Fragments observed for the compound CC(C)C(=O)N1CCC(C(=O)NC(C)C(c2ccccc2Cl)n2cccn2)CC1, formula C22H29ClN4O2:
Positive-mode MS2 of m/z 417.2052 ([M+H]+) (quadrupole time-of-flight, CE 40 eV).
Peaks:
349.1669 3
279.1257 3
181.1344 5
168.0581 26
154.1229 2
112.0761 100
84.0809 13
Collision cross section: 191.3
